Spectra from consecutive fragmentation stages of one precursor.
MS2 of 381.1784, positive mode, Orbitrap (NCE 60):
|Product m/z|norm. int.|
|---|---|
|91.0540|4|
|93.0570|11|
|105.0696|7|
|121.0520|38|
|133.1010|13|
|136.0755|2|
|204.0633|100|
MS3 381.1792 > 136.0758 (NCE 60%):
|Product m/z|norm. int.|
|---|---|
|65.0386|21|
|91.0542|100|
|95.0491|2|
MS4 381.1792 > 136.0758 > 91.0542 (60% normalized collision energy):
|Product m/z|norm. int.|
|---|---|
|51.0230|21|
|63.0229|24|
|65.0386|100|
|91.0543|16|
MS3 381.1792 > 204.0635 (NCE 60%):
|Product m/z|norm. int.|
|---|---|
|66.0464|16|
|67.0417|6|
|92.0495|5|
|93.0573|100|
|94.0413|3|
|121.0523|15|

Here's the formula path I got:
C20H24F3N2O2+ -(C12H14F3NO)-> C8H10NO+ -(CH3NO)-> C7H7+
C20H24F3N2O2+ -(C11H15NO)-> C9H9F3NO+
- Which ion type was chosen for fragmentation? [M+H]+
- Anyone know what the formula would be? C20H23F3N2O2
- Suggested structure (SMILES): CC(C)c1ccc(CC(=O)NC(C)c2ccc(OCC(F)(F)F)cn2)cc1
